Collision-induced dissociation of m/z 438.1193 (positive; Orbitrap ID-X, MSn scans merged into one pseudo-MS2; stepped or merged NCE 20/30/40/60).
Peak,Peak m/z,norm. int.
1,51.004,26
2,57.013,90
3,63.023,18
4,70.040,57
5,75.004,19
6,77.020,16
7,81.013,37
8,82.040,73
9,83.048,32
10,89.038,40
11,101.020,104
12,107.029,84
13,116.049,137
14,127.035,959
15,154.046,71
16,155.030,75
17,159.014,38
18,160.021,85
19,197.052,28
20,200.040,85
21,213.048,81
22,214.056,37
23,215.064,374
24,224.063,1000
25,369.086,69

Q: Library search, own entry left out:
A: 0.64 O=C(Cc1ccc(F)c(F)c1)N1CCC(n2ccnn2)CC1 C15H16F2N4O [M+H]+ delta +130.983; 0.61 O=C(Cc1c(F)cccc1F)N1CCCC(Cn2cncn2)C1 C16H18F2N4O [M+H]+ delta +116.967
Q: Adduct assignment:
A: [M+H]+
Q: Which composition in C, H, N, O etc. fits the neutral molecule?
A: C22H17F2N5OS
Q: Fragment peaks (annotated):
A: 224.063 C10H8F2N3O+, 215.064 C12H11N2S+, 213.048 C12H9N2S+, 160.021 C9H6NS+, 127.035 C7H5F2+
Q: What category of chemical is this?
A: Benzenoids > Benzene and substituted derivatives > Phenylpropanes
Q: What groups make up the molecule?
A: alcohol, nitrile, benzene ring, thiazole, aryl fluoride
Q: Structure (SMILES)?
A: CC(c1nc(-c2ccc(C#N)cc2)cs1)C(O)(Cn1cncn1)c1cc(F)ccc1F
Q: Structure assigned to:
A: Isavuconazole
